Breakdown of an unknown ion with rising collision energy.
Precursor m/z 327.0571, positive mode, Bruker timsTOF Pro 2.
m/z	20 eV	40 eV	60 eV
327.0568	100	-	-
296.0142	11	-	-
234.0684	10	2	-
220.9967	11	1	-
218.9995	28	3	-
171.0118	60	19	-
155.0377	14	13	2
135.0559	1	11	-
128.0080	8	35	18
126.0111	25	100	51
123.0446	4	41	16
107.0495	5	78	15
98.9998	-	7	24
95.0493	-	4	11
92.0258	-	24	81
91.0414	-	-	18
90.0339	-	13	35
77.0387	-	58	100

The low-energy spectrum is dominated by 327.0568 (C14H16ClN2O3S+), the high-energy spectrum by 77.0387 (C6H5+).
ADDUCT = [M+H]+
FRAGMENTS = 296.0142 C13H11ClNO3S+; 218.9995 C7H8ClN2O2S+; 171.0118 C7H7O3S+; 155.0377 C7H8ClN2+; 126.0111 C6H5ClN+; 107.0495 C7H7O+; 95.0493 C6H7O+; 91.0414 C6H5N+
FORMULA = C14H15ClN2O3S
SMILES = c1(S(=O)(=O)N(C)Cc2ccc(Cl)cn2)ccc(OC)cc1
